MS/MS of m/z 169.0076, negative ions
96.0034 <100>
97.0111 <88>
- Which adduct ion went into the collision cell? [M-H]-
- What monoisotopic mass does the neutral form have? 170.0150
- Possible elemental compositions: C6H6N2O2S (-0.7 ppm), C5H8ClFO3 (+1.6 ppm), C4H8FO4P (+2.7 ppm)
- What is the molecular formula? C6H6N2O2S
- Calculated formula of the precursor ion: C6H5N2O2S-
- Report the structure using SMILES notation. O=C(O)c1snnc1C1CC1
- Instrument: Orbitrap ID-X
- Energy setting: NCE 60%
